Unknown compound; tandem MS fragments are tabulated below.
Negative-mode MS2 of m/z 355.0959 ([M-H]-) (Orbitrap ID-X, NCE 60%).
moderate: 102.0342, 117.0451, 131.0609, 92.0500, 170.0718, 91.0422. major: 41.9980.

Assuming [M-H]-, subtracting the adduct gives 355.0959 + 1.0073 = 356.1032 Da for the neutral.
Formula: C18H17ClN4O2, -2.3 ppm, RDBE 12 (one of 55 candidates at 5 ppm).
Major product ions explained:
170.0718 C10H8N3-, loss of C8H8ClNO2
102.0342 C7H4N-, loss of C11H12ClN3O2
41.9980 CNO-, loss of C17H16ClN3O; cyanate
Matched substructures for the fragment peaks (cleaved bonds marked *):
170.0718 *CCc1cnn(-c2ccccc2)n1
Structure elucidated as COc1cc(Cl)cc(C(=O)NCCc2cnn(-c3ccccc3)n2)c1; its formula is C18H17ClN4O2.
